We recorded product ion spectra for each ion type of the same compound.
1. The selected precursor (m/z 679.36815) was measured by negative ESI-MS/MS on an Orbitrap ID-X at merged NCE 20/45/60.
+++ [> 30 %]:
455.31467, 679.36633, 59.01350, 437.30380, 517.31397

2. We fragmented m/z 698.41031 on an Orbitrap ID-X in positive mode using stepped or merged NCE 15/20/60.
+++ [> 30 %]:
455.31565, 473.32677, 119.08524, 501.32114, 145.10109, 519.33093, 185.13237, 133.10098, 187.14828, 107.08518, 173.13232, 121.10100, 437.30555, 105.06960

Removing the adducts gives 680.3754 from 679.36815 as [M-H]-, 680.3765 from 698.41031 as [M+NH4]+.
- Proposed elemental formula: C36H56O12
- Determine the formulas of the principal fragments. from the [M+NH4]+ precursor, 501.32114 C30H45O6+, 473.32677 C29H45O5+, 455.31565 C29H43O4+, 145.10109 C11H13+, 119.08524 C9H11+
- What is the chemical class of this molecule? Triterpenoids
- Biosynthetic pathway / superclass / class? Terpenoids; Triterpenoids; Oleanane triterpenoids
- Give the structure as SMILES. CC1(C)CCC2(C(=O)OC3OC(CO)C(O)C(O)C3O)CCC3(C)C(=CCC4C5(C)CC(O)C(O)C(C)(C(=O)O)C5CCC43C)C2C1O
- Taxa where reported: Quercus robur, Barringtonia acutangula
